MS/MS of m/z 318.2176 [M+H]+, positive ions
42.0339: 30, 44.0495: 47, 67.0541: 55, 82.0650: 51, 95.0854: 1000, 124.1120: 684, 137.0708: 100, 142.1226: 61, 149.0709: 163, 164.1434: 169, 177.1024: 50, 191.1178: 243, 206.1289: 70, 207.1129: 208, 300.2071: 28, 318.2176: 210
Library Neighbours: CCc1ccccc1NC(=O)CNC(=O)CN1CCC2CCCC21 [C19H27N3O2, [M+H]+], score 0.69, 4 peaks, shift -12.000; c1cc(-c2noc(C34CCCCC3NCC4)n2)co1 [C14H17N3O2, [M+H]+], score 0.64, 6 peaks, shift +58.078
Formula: C18H27N3O2
Precursor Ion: C18H28N3O2+
Fragments: 191.1178 C11H15N2O+, 164.1434 C11H18N+, 149.0709 C8H9N2O+, 124.1120 C8H14N+, 95.0854 C7H11+
Smiles: O=c1ccc(C2CC2)nn1CC1CN(CC2(O)CCCCC2)C1
Name: 6-cyclopropyl-2-({1-[(1-hydroxycyclohexyl)methyl]azetidin-3-yl}methyl)-2,3-dihydropyridazin-3-one
Instrument: Orbitrap ID-X
Collision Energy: 45% (normalized)
